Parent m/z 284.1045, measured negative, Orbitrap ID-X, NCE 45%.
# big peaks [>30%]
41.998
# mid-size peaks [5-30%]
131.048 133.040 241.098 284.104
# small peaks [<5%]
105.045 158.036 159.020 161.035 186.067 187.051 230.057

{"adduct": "[M-H]-", "candidate_formulas": "C8H15N9OS (-0.9 ppm), C15H15N3O3 (+1.5 ppm), C12H16FN3O4 (-2.5 ppm); 14 CHNOPSFCl formulas within 5 ppm", "formula": "C15H15N3O3", "fragments": "186.067 C10H8N3O-; 159.020 C8H3N2O2-; 133.040 C7H5N2O-; 131.048 C7H5N3-; 41.998 CNO-", "diagnostic_ions": "41.998 = cyanate", "smiles": "O=C(Nc1ccc(-c2noc(=O)[nH]2)cc1)C1CC=CCC1"}
